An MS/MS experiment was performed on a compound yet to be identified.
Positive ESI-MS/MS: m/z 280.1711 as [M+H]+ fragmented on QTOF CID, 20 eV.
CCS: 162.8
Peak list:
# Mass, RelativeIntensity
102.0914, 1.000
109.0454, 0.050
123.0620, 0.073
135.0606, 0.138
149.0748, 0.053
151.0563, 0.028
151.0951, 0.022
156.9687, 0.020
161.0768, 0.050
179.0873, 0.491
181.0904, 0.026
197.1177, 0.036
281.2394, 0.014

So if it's [M+H]+, the molecule itself is 280.1711 - 1.0073 = 279.1638 Da.
With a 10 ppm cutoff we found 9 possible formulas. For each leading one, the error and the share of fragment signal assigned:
C16H22FNO2 +1.3 ppm, 93%
C11H23ClFN5 +4.4 ppm, 77%
C19H21NO +5.4 ppm, 77%
C9H19F2N7O +6.8 ppm, 86%
C11H25N3O3S +7.7 ppm, 89%
m/z 109.0454 is explained by C16H22FNO2 as C7H6F+; no subformula of C11H25N3O3S matches it.
C16H22FNO2 is favoured by the fragmentation data (+1.3 ppm; RDBE 6).
Breaking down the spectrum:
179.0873 C11H12FO+, loss of C5H11NO
149.0748 C10H10F+, loss of C6H13NO2
135.0606 C9H8F+, loss of C7H15NO2
123.0620 C8H8F+, loss of C8H15NO2
102.0914 C5H12NO+, loss of C11H11FO
Q: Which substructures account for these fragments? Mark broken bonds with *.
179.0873 *C1(c2cccc(F)c2)CCOCC1
102.0914 *NC(=O)CC(C)C
Confirmed: CC(C)CC(=O)NC1(c2cccc(F)c2)CCOCC1 (C16H22FNO2).
